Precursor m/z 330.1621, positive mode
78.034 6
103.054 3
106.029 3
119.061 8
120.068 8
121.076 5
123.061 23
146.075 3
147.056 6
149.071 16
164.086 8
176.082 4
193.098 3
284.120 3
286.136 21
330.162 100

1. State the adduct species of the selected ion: [M+H]+
2. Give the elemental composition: C18H20FN3O2
3. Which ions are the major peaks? 286.136 C16H17FN3O+; 149.071 C8H9N2O+; 123.061 C8H8F+
4. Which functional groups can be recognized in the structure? amide, benzene ring, pyridine, morpholine, aryl fluoride
5. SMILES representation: Cc1ccc(CNC(=O)c2ccc(N3CCOCC3)nc2)cc1F
6. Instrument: Bruker timsTOF Pro 2
7. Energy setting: 20/40/60 eV combined
8. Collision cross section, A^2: 190.9
